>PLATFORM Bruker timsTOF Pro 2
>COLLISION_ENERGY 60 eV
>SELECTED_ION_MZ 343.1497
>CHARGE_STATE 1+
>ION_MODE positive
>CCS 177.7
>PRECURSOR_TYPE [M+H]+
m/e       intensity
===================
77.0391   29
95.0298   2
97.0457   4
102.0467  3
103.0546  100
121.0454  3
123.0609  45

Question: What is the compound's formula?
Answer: C16H23FN2O3S
Question: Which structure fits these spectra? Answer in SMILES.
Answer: CC(c1ccc(F)cc1)N(C)CC(=O)NC1(C)CCS(=O)(=O)C1
Question: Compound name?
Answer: 2-{[1-(4-fluorophenyl)ethyl](methyl)amino}-N-(3-methyl-1,1-dioxo-1lambda6-thiolan-3-yl)acetamide
